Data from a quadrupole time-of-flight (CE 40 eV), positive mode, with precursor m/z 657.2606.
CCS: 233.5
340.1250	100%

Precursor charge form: [2M+Na]+. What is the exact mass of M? 317.1351. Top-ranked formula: C14H18F3N3O2. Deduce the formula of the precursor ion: C28H36F6N6NaO4+.
